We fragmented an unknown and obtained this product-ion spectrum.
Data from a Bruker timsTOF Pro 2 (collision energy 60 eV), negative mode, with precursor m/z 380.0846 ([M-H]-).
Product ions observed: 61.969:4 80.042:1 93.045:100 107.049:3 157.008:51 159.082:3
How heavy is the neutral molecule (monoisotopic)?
381.0914
Which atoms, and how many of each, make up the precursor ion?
C17H19ClN3O3S-
Formula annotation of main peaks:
157.008 C5H5N2O2S-, 93.045 C5H5N2-, 61.969 NOS-
Which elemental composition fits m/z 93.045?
C5H5N2-
The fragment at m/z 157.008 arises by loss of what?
C12H14ClNO
Q: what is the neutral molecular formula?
C17H20ClN3O3S
Rings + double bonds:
9
What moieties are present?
sulfonamide, benzene ring, pyridine, aryl chloride
Elucidated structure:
NS(=O)(=O)c1cccnc1NCC1(c2cccc(Cl)c2)CCOCC1
